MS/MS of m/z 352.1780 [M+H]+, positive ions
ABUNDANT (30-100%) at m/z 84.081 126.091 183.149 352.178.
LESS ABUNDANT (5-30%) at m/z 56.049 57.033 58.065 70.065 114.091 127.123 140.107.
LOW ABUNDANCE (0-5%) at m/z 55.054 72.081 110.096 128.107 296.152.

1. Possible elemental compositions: C18H26ClN3O2 (-1.8 ppm), C11H25F4N5OS (-2.5 ppm), C19H29NOS2 (+4.7 ppm); 20 CHNOPSFCl formulas within 5 ppm
2. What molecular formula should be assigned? C18H26ClN3O2
3. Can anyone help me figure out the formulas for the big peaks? 183.149 C10H19N2O+, 126.091 C7H12NO+, 84.081 C5H10N+
4. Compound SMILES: CCC(=O)N1CCCN(C(C)C(=O)Nc2cccc(Cl)c2C)CC1
5. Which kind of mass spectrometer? Orbitrap ID-X, MSn scans merged into one pseudo-MS2
6. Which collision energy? merged NCE 15/20/30/40/60
